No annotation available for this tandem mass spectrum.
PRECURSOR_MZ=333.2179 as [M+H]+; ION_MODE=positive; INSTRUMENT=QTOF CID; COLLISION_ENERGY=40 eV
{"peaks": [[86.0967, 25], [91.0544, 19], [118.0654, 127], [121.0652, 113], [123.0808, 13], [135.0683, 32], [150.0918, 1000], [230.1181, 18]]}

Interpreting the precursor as [M+H]+ gives M = 333.2179 - 1.0073, i.e. 332.2106 Da.
Candidates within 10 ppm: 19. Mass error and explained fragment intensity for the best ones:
C19H28N2O3 +1.9 ppm, 100%
C17H25FN6 -5.6 ppm, 99%
C15H24N8O +10.0 ppm, 100%
Tie-break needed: C19H28N2O3 = C15H24N8O on fragment coverage. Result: C19H28N2O3 (+1.9 ppm, RDBE 7).
Interpreting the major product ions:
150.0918 C9H12NO+, loss of C10H17NO2
135.0683 C8H9NO+, loss of C11H20NO2
121.0652 C8H9O+, loss of C11H20N2O2
118.0654 C8H8N+, loss of C11H21NO3
Candidate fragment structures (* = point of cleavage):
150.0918 *NCC(*)c1ccccc1OC
121.0652 *C(*)c1ccccc1OC
Final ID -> c1(OC)ccccc1C(CNC(=O)C1(O)CCC1)N1CCCCC1 | C19H28N2O3
